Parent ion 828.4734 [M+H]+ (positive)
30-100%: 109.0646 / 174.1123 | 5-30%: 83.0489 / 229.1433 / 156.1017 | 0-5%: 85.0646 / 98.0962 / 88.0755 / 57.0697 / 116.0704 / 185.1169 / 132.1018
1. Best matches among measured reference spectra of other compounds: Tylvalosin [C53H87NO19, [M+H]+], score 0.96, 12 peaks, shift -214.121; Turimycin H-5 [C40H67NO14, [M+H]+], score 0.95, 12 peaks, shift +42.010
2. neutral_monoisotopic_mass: 827.4667
3. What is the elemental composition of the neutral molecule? C42H69NO15
4. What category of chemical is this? Organic oxygen compounds > Organooxygen compounds > Carbohydrates and carbohydrate conjugates
5. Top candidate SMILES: COC1C(OC(C)=O)CC(=O)OC(C)CC=CC=CC(O)C(C)CC(CC=O)C1OC1OC(C)C(OC2CC(C)(O)C(OC(=O)CC(C)C)C(C)O2)C(N(C)C)C1O
6. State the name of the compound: josamycin
7. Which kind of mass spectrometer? Orbitrap ID-X
8. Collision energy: NCE 30
